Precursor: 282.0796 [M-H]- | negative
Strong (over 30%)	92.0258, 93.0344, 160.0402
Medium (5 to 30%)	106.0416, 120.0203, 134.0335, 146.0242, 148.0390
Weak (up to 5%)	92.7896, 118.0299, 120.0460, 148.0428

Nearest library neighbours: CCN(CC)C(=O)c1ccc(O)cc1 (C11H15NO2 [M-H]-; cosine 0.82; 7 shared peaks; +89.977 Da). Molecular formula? C13H17NO4S. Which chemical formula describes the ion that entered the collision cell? C13H16NO4S-. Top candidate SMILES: COc1ccc(C(=O)NC(CCSC)C(=O)O)cc1. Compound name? 2-[(4-methoxyphenyl)formamido]-4-(methylsulfanyl)butanoic acid. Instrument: Bruker timsTOF Pro 2. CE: 60 eV. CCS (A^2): 256.2.
